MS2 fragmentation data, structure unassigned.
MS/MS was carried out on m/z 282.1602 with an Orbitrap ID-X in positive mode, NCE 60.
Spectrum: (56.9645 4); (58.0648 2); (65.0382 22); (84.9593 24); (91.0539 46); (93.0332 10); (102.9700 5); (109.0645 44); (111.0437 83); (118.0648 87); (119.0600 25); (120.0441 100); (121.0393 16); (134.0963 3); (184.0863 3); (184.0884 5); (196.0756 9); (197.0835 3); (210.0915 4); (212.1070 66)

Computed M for [M+H]+: 282.1602 - 1.0073 = 281.1529
Q: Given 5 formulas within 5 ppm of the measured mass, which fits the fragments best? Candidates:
C17H19N3O +0.4 ppm, 79%
C9H21ClFN7 -0.6 ppm, 16%
C7H17F2N9O +1.8 ppm, 44%
C14H20FN3O2 -3.7 ppm, 79%
Result: C17H19N3O (+0.4 ppm, RDBE 10). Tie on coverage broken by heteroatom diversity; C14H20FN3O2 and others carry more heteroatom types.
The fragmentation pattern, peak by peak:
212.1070 C14H14NO+, loss of C3H6N2
120.0441 C7H6NO+, loss of C10H14N2
119.0600 C7H7N2+, loss of C10H13NO
118.0648 C8H8N+, loss of C9H12N2O
93.0332 C6H5O+, loss of C11H15N3
91.0539 C7H7+, loss of C10H13N3O
65.0382 C5H5+, loss of C12H15N3O
So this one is phentolamine, C17H19N3O, with SMILES c1ccc(N(CC2=NCCN2)c2ccc(C)cc2)cc1O.
What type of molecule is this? Amines
